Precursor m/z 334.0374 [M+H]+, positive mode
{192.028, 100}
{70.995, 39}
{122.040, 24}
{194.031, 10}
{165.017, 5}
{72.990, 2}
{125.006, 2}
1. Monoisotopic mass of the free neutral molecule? 333.0293
2. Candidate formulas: C16H12FNO2S2 (+2.3 ppm), C11H4F5N5O2 (+4.8 ppm), C11H7N7O4S (+6.3 ppm), C9H17FNO5PS2 (+9.4 ppm); 90 CHNOPSFCl formulas within 10 ppm
3. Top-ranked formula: C16H12FNO2S2
4. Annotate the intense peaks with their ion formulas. 192.028 C10H7FNS+
5. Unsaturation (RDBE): 11
6. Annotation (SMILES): O=S(=O)(Cc1csc(-c2ccccc2F)n1)c1ccccc1
7. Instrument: Bruker timsTOF Pro 2
8. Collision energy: 40 eV
9. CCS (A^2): 169.5
